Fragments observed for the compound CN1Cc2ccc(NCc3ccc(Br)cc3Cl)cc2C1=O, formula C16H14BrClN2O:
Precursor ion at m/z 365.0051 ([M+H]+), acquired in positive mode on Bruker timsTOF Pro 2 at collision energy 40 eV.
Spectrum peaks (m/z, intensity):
5-30%: 135.068	161.071	175.087	307.986	309.981	321.962	365.007
>30%: 162.080	202.927
